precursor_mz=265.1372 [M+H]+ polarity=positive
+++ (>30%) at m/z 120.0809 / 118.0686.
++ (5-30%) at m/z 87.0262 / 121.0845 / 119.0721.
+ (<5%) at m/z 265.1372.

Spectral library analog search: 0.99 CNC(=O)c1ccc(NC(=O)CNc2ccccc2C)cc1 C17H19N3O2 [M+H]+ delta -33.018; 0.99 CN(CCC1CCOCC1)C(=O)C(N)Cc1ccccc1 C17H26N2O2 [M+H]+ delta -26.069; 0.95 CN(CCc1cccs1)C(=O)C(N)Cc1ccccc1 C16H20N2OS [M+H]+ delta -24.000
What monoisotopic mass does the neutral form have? 264.1296
Determine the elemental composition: C14H20N2OS
Major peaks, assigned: 120.0809 C8H10N+; 118.0686 C5H12NS+; 87.0262 C4H7S+
Groups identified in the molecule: amide; primary amine; thioether; benzene ring
Write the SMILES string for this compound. CN(C(=O)C(N)Cc1ccccc1)C1CCSC1
Any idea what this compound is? (2S)-2-amino-N-methyl-3-phenyl-N-(thiolan-3-yl)propanamide
MS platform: Bruker timsTOF Pro 2
CE: 20 eV
CCS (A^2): 165.8
